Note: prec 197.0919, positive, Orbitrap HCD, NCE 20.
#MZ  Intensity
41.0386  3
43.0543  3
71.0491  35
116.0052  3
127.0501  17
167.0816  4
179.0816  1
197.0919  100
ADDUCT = [M+H]+
NEUTRAL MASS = 196.0848
FORMULA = C9H12N2O3
RDBE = 5
GROUPS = carboxylic acid, pyrazole
SMILES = Cc1nn(C2CCOC2)cc1C(=O)O
